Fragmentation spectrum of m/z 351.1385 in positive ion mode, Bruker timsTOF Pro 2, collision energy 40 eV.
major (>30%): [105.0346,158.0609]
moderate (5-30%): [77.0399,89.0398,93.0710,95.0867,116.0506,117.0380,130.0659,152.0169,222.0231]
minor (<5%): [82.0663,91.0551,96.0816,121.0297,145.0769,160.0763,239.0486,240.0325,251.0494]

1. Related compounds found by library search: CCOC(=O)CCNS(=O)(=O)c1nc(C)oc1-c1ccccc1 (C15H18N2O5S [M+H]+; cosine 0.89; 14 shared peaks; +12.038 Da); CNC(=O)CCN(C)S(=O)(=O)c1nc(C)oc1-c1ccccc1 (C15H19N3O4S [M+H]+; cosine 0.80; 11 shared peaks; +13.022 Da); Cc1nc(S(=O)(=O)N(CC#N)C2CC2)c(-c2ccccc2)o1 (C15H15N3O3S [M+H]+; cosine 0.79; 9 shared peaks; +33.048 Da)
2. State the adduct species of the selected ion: [M+H]+
3. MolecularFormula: C17H22N2O4S
4. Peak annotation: 222.0231 C10H8NO3S+, 158.0609 C10H8NO+, 130.0659 C9H8N+, 116.0506 C8H6N+, 95.0867 C7H11+
5. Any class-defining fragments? 77.0399 = phenyl
6. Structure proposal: Cc1nc(S(=O)(=O)NCC2CCOC(C)C2)c(-c2ccccc2)o1
